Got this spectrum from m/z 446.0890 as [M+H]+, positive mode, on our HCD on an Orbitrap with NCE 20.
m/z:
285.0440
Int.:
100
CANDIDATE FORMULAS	C20H14F3N5O2S (-0.7 ppm), C15H17F6N5S2 (-2.8 ppm), C12H22Cl2FN9S2 (+3.7 ppm); 157 CHNOPSFCl formulas within 5 ppm
FORMULA	C20H14F3N5O2S
SMILES	c1(SCC(=O)Nc2cccc(C(F)(F)F)c2)nc2[nH]ncc2c(=O)n1-c1ccccc1
